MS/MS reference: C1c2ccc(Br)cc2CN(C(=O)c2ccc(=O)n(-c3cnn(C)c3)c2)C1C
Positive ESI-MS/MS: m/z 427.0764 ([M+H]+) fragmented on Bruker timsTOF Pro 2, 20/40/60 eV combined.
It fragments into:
107.061, 3 = C6H7N2+; 108.057, 4; 122.072, 4; 129.071, 4 = C10H9+; 130.078, 10 = C10H10+
150.067, 14; 161.035, 3 = C8H5N2O2+; 162.067, 4 = C8H8N3O+; 174.067, 4 = C9H8N3O+; 176.083, 7 = C9H10N3O+
202.062, 11 = C10H8N3O2+; 204.077, 49 = C10H10N3O2+; 224.007, 15 = C10H11BrN+; 245.104, 3 = C12H13N4O2+; 302.018, 2
427.077, 100 = C20H20BrN4O2+
CCS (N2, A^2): 195.5
